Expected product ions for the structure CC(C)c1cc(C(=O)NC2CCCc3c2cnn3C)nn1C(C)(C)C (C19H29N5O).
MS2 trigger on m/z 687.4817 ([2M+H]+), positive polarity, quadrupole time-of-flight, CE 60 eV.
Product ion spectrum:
135.0923   1000 "C8H11N2+"
154.0982   130 "C7H12N3O+"
137.0711   58 "C7H9N2O+"
344.2456   58 "C19H30N5O+"
Collision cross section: 283.6
